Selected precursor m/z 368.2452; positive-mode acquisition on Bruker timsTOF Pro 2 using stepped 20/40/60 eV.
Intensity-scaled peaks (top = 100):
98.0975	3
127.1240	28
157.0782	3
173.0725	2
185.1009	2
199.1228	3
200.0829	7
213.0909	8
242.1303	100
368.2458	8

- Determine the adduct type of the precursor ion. [M+H]+
- Which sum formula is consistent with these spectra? C21H29N5O
- Compound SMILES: CCCc1c(NC(=O)N2CCN(C3CC3)CC2)cnn1-c1cccc(C)c1
